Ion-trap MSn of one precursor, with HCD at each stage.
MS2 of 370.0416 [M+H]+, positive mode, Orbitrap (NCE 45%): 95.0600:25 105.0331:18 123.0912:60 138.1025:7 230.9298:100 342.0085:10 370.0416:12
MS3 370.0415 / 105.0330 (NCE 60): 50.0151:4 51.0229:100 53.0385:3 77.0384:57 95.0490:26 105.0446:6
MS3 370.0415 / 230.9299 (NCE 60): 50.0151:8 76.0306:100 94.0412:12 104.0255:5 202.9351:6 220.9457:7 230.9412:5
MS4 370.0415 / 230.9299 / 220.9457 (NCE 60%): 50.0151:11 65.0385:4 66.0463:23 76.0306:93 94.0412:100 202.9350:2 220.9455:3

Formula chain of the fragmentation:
C14H17IN3O+, minus C7H12IN3 gives C7H5O+
C14H17IN3O+, minus C7H13N3 gives C7H4IO+
FORMULA	C14H16IN3O
SMILES	c1ccc(I)cc1C(=O)Nc1c(C)nn(CC)c1C
